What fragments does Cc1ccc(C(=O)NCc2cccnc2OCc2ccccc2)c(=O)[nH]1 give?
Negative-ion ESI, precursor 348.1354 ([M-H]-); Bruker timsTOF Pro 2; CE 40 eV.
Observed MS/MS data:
strong (>30%): 107.037 [C6H5NO-] 121.041 [C6H5N2O-]
medium (5-30%): 94.030 [C5H4NO-] 108.045 [C6H6NO-] 119.025 [C6H3N2O-] 135.033 [C7H5NO2-] 228.079 [C12H10N3O2-] 257.080 [C13H11N3O3-] 348.134 [C20H18N3O3-]
weak (<5%): 151.051 [C7H7N2O2-] 184.076 [C12H10NO-] 213.067 [C12H9N2O2-] 214.072 239.070
Ion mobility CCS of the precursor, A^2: 188.9
